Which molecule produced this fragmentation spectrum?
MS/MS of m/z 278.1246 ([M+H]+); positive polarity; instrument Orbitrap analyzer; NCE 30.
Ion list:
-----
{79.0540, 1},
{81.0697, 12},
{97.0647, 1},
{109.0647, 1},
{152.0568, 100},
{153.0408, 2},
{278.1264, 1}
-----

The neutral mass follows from [M+H]+ as 278.1246 - 1.0073 = 277.1173 Da.
Within 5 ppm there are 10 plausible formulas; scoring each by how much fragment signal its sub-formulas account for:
C12H15N5O3 -0.6 ppm, 100%
C12H23NO2S2 +1.1 ppm, 100%
C8H19F3N3O2P +2.3 ppm, 85%
Parsimony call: C12H15N5O3 (-0.6 ppm, RDBE 8) beats C12H23NO2S2, which covers the fragments equally but needs more heteroatom kinds.
Fragment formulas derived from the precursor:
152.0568 C5H6N5O+, loss of C7H10O2; protonated guanine
81.0697 C6H9+, loss of C6H7N5O3
Each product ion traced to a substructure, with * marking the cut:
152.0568 *n1cnc2c(=O)nc(N)[nH]c21
Any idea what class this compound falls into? Nucleoside and nucleotide analogues
The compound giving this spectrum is Entecavir, C12H15N5O3, SMILES C=C1C(CO)C(O)CC1n1cnc2c(=O)nc(N)[nH]c21.
